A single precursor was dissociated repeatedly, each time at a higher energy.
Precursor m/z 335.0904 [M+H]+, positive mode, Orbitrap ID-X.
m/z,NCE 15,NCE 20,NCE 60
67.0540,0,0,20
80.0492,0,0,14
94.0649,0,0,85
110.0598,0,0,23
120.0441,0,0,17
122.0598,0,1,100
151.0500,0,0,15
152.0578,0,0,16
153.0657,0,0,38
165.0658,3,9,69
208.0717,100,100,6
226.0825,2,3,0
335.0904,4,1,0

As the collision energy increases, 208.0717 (C9H10N3O3+) gives way to 122.0598 (C7H8NO+) as the dominant ion.
Question: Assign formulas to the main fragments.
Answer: 208.0717 C9H10N3O3+, 165.0658 C8H9N2O2+, 153.0657 C7H9N2O2+, 151.0500 C7H7N2O2+, 122.0598 C7H8NO+, 120.0441 C7H6NO+, 94.0649 C6H8N+, 80.0492 C5H6N+
Question: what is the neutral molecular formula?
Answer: C15H15ClN4O3
Question: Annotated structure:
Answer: O=C(Nc1ccccc1Cl)N1CCC(c2cc(=O)[nH]c(=O)[nH]2)C1
Question: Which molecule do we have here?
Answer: N-(2-chlorophenyl)-3-(2,6-dioxo-1,2,3,6-tetrahydropyrimidin-4-yl)pyrrolidine-1-carboxamide
